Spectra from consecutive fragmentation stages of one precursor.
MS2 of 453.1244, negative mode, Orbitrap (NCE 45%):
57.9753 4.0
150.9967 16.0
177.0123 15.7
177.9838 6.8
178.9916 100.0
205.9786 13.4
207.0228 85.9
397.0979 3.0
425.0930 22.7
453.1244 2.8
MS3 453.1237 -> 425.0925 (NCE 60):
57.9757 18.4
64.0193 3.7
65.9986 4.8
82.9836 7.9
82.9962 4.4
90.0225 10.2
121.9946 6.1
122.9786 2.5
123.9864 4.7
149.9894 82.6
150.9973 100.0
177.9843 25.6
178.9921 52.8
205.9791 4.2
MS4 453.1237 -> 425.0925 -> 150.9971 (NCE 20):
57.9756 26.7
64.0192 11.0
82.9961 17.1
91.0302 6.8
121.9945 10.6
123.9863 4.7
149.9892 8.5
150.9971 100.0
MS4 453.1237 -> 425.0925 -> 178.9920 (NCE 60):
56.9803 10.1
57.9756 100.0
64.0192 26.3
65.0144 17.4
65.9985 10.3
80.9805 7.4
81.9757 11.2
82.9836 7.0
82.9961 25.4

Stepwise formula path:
C22H21N4O5S- -(C2H4)-> C20H17N4O5S- -(C14H14N2O4)-> C6H3N2OS-
C22H21N4O5S- -(C2H4)-> C20H17N4O5S- -(C13H14N2O3)-> C7H3N2O2S-
1. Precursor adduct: [M-H]-
2. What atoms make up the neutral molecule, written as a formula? C22H22N4O5S
3. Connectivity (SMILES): Cn1ccc(C(=O)N2CCCCC2C(=O)Nc2nc3cc4c(cc3s2)OCCO4)cc1=O
